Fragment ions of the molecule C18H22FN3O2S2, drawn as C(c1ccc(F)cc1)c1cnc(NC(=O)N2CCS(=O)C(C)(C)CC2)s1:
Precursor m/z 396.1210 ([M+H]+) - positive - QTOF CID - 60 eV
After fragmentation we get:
77.007 (58, C2H5OS+), 85.970 (12), 106.033 (23, C3H8NOS+), 109.045 (87, C7H6F+), 133.046 (5), 138.997 (8), 165.018 (7), 235.034 (100, C11H8FN2OS+)
Collision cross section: 194.1
